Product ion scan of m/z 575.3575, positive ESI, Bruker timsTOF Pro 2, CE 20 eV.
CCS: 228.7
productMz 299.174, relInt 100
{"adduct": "[2M+Na]+", "neutral_mass": "276.1838", "formula": "C16H24N2O2", "fragments": "299.174 C16H24N2NaO2+"}
